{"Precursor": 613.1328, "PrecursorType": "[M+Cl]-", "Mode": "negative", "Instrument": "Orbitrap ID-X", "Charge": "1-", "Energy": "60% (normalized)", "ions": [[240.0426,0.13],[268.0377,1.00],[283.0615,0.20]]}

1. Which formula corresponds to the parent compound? C27H30O14
2. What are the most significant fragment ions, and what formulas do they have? 283.0615 C16H11O5-, 268.0377 C15H8O5-, 240.0426 C14H8O4-
3. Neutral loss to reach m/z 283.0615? C11H19ClO9
4. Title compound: 6''-O-xylosyl-glycitin
5. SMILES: COc1cc2c(=O)c(-c3ccc(O)cc3)coc2cc1OC1OC(COC2OCC(O)C(O)C2O)C(O)C(O)C1O
